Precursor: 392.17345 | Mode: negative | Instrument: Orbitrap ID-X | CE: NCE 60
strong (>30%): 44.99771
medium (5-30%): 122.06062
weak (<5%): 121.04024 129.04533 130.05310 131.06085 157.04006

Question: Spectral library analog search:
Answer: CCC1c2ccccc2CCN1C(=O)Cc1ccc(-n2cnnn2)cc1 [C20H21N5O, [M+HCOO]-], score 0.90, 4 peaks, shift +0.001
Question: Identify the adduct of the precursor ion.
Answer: [M+HCOO]-
Question: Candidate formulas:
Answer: C17H30FNOS2 (-0.1 ppm), C20H21N5O (+1.8 ppm), C11H27ClFN5O4 (+4.9 ppm); 21 CHNOPSFCl formulas within 5 ppm
Question: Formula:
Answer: C20H21N5O
Question: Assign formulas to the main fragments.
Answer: 122.06062 C7H8NO-
Question: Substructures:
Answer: amide; benzene ring
Question: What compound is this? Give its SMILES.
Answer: CC1(c2ccccc2)CC(NC(=O)Cc2ccc(-n3cnnn3)cc2)C1
